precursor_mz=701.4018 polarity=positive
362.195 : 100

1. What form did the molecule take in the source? [2M+Na]+
2. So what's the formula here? C19H25N5O
3. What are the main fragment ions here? 362.195 C19H25N5NaO+
4. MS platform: Bruker timsTOF Pro 2
5. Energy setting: 20 eV
6. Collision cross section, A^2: 248.8
